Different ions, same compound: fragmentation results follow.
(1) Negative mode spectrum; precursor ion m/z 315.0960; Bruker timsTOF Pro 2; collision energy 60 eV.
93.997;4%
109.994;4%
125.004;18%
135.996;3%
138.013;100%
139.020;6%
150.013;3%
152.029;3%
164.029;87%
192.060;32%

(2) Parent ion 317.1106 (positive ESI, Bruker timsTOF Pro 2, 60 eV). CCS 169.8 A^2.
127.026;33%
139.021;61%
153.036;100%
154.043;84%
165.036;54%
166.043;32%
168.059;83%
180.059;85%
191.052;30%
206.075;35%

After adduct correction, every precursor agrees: 316.1033 from 315.0960 as [M-H]-, 316.1033 from 317.1106 as [M+H]+.
1. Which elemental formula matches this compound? C12H20N4O2S2
2. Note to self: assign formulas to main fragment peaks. from the [M-H]- precursor, 192.060 C9H10N3S-; 164.029 C7H6N3S-; 138.013 C5H4N3S-; 109.994 C4H2N2S-; 93.997 CH4NO2S-
3. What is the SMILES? CSc1cnc(N2CCCC(CNS(C)(=O)=O)C2)nc1
